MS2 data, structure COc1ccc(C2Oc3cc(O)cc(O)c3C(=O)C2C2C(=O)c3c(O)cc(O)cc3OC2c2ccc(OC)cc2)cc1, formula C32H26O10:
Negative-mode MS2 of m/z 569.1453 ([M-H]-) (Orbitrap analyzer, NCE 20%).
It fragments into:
569.1431=6, 443.1112=10, 325.0694=5, 151.0033=3, 125.0240=100
